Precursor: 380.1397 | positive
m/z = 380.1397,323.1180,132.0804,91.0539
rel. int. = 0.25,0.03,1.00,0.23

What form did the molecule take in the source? [M+H]+
Possible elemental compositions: C16H19ClFN7O (+0.2 ppm), C9H18F5N9S (-0.5 ppm), C9H27ClN7O3PS (+0.5 ppm), C24H17N3O2 (+0.9 ppm), C18H23Cl2N5 (-1.7 ppm); 60 CHNOPSFCl formulas within 5 ppm
Formula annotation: C24H17N3O2
MS2 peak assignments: 132.0804 C9H10N+; 91.0539 C7H7+
Which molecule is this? Benzomalvin B
Which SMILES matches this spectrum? CN1C(=O)c2ccccc2-n2c(nc3ccccc3c2=O)C1=Cc1ccccc1
Instrument: Orbitrap ID-X
CE: NCE 30
